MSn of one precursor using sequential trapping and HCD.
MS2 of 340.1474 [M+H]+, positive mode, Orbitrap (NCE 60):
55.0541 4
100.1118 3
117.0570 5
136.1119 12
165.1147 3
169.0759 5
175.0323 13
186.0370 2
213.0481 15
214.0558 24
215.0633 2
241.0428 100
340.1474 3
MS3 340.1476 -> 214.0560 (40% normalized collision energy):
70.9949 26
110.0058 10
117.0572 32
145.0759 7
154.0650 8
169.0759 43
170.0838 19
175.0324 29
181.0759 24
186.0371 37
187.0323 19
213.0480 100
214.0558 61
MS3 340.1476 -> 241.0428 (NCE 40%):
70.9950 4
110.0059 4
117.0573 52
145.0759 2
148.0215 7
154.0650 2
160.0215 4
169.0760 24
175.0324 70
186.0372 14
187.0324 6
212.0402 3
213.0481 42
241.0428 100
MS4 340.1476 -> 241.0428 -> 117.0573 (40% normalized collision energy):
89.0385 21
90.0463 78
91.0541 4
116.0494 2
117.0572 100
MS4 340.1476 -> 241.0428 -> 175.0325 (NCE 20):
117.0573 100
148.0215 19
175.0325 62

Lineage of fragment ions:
C19H22N3OS+ -(C7H12NO)-> C12H10N2S+
C19H22N3OS+ -(C6H13N)-> C13H9N2OS+
formula	C19H21N3OS
smiles	CC1CCN(C(=O)Cc2csc3nc(-c4ccccc4)cn23)CC1
